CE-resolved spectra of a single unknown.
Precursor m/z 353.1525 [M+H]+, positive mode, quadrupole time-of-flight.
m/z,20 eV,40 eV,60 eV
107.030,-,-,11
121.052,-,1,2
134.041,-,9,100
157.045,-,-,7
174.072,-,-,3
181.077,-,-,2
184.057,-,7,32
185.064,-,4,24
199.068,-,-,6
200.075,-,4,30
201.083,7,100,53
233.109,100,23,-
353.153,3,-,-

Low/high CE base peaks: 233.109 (C13H14FN2O+) / 134.041 (C8H5FN+).
FRAGMENTS	233.109 C13H14FN2O+, 201.083 C12H10FN2+, 200.075 C12H9FN2+, 185.064 C12H8FN+, 184.057 C12H7FN+, 134.041 C8H5FN+, 107.030 C7H4F+
FORMULA	C18H17FN6O
SMILES	COC1CC(c2nnc3cnccn23)N(Cc2cc(F)ccc2C#N)C1
